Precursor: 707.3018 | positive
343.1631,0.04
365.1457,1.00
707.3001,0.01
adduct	[2M+Na]+
formula	C17H21F3N2O2
precursor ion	C34H42F6N4NaO4+
instrument	Bruker timsTOF Pro 2
collision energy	20 eV
ccs	256.0
